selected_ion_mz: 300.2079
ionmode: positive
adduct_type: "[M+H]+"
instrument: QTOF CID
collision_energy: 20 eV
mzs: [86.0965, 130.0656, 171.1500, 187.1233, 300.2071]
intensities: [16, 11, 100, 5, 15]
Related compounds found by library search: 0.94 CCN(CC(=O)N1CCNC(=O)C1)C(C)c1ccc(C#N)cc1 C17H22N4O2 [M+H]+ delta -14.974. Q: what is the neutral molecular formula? C18H25N3O. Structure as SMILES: CCN(CC(=O)NC1CCCC1)C(C)c1ccc(C#N)cc1. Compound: 2-{[1-(4-cyanophenyl)ethyl](ethyl)amino}-N-cyclopentylacetamide.
